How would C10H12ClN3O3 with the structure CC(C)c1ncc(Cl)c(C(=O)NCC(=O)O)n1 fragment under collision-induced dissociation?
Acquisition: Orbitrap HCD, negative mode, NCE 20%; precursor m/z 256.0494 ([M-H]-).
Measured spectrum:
m/z,Intensity
155.037,35
161.059,4
173.048,26
176.082,100
184.064,76
212.059,25
256.049,19
